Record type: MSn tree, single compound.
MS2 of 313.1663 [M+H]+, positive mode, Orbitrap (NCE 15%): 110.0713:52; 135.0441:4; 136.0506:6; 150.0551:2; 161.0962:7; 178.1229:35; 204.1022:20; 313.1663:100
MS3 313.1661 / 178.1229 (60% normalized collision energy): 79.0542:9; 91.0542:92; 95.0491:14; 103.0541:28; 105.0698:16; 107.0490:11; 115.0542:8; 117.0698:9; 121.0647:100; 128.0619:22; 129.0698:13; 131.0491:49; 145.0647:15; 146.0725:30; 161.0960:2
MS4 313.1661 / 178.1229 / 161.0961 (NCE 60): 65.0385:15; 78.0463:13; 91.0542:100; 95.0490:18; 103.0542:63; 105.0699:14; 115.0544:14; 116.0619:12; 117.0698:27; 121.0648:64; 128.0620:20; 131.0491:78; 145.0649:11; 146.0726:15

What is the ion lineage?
C17H21N4O2+, minus C6H5N3O gives C11H16NO+, minus H3N gives C11H13O+
FORMULA	C17H20N4O2
SMILES	COc1ccc(C2CCCN2C(=O)Nc2ccnc(C)n2)cc1
